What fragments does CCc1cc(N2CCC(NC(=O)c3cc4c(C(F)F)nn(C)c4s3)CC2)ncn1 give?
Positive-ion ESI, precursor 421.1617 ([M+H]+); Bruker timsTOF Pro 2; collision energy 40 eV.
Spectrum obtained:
# M/Z, INTENSITY, annotation
124.088, 0.02, 
136.088, 0.36, 
162.104, 0.07, 
169.024, 0.03, 
174.997, 0.06, C8H3N2OS+
188.119, 0.04, 
190.135, 0.33, 
195.003, 0.09, C8H4FN2OS+
207.161, 0.06, 
215.009, 1.00, C8H5F2N2OS+
233.140, 0.04, C12H17N4O+
381.151, 0.06, C19H21N6OS+
401.157, 0.61, C19H22FN6OS+
421.163, 0.30, C19H23F2N6OS+
